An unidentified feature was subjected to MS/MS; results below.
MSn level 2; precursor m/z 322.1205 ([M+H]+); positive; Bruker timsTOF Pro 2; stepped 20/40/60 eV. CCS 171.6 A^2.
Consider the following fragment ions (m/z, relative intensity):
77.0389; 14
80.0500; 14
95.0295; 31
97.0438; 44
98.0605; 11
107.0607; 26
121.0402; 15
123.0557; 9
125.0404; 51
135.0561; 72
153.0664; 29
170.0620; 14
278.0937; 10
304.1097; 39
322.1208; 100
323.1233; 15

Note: [M+H]+ assumed; M = 322.1205 - 1.0073 = 321.1132 Da.
Of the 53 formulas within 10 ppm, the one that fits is C15H16FN3O4 (+2.3 ppm, RDBE 9).
Subformula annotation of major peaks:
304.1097 C15H15FN3O3+, loss of water (H2O)
153.0664 C7H9N2O2+, loss of C8H8FNO2
125.0404 C7H6FO+, loss of C8H11N3O3
107.0607 C6H7N2+, loss of C9H10FNO4
97.0438 C6H6F+, loss of C9H11N3O4
95.0295 C6H4F+, loss of C9H13N3O4
77.0389 C6H5+, loss of C9H12FN3O4; phenyl
Rough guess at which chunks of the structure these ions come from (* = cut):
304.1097 *CC(NC(=O)COc1ccccc1F)C(C*)Oc1cn[nH]c1
153.0664 *C1COCC1Oc1cn[nH]c1
125.0404 *COc1ccccc1F
97.0438 *c1ccccc1F
Verdict: 2-(2-fluorophenoxy)-N-[(3S,4S)-4-(1H-pyrazol-4-yloxy)oxolan-3-yl]acetamide, formula C15H16FN3O4, SMILES O=C(COc1ccccc1F)NC1COCC1Oc1cn[nH]c1.
